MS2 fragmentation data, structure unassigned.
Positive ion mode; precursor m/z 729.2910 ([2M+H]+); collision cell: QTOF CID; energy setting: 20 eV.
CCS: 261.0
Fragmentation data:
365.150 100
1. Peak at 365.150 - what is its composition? C21H21N2O4+
2. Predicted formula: C21H20N2O4
3. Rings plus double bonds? 13
4. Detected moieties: amide; benzene ring; furan
5. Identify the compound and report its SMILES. NC(=O)COc1cccc(C(=O)N(Cc2ccccc2)Cc2ccco2)c1
6. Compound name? N-benzyl-3-(carbamoylmethoxy)-N-[(furan-2-yl)methyl]benzamide
